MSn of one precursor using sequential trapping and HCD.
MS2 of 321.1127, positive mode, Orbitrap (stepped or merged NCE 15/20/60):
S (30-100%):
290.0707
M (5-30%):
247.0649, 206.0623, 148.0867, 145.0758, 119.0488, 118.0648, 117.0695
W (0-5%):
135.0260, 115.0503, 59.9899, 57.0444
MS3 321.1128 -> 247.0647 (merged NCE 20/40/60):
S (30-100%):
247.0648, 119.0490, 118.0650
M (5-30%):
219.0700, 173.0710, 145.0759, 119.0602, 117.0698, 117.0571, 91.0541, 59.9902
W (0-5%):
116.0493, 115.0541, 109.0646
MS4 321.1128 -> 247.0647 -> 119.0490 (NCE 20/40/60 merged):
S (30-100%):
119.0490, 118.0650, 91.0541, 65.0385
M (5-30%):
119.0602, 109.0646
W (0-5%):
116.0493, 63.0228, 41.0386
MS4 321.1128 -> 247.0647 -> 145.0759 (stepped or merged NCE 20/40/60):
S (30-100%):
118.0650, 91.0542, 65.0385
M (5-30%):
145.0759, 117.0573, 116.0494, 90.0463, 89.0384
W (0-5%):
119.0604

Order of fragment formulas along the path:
C13H17N6O2S+ -(C2H6N2O)-> C11H11N4OS+
Question: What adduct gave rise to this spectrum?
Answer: [M+H]+
Question: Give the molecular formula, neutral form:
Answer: C13H16N6O2S
Question: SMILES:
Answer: O=C(NC)NC(=O)CSc1nnc(-c2ccc(C)cc2)n1N
